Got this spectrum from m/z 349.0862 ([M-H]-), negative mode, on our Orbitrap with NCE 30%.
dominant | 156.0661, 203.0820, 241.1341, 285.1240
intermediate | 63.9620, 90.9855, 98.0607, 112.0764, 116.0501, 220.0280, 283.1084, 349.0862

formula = C16H18N2O5S
fragments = 285.1240 C16H17N2O3-, 283.1084 C16H15N2O3-, 241.1341 C15H17N2O-, 203.0820 C11H11N2O2-, 156.0661 C7H10NO3-, 98.0607 C5H8NO-, 90.9855 C2H3O2S-, 63.9620 O2S-
groups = carboxylic acid, amide, sulfone, benzene ring, indole
smiles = O=C(NC(Cc1c[nH]c2ccccc12)C(=O)O)C1CCS(=O)(=O)C1
